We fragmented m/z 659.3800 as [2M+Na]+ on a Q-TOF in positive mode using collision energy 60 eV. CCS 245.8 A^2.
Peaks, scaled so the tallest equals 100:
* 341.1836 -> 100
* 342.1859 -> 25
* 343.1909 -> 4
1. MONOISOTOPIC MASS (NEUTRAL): 318.1943
2. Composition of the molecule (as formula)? C18H26N2O3
